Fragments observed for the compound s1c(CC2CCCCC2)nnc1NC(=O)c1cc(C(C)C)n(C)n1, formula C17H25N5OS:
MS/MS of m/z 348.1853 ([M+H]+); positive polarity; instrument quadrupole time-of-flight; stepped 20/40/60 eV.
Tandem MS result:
strong (>30%): 151.0872 [C8H11N2O+] 348.1861 [C17H26N5OS+]
medium (5-30%): 108.0685 [C6H8N2+] 136.0636
CCS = 194.3
